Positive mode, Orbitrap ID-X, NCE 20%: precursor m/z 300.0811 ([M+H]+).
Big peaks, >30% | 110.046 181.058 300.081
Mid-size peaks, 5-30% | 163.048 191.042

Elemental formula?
C10H8F3N7O
Which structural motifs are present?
pyrazole; trifluoromethyl
Assigned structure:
FC(F)(F)Cn1ccc(Cc2nc(-c3ncn[nH]3)no2)n1
